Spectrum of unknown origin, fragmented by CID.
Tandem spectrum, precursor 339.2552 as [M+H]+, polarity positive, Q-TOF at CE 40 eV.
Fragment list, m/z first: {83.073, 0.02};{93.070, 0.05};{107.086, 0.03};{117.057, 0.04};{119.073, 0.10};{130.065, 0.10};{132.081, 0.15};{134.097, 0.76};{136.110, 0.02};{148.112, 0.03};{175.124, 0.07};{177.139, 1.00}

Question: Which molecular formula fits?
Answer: C21H30N4
Question: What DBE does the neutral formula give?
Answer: 9
Question: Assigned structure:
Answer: CC(C)c1cccc(CN(C)CC2CCN(C)C2c2cccnc2)n1
